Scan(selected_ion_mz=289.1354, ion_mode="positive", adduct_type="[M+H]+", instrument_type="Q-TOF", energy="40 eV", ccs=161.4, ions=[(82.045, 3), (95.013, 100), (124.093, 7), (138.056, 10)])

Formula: C13H18F2N2O3
What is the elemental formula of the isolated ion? C13H19F2N2O3+
To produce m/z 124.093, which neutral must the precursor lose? C8H7NO3
Substructure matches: amide; furan
Inferred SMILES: C(CC)N(CC(F)F)C(=O)C(C)NC(=O)c1ccoc1
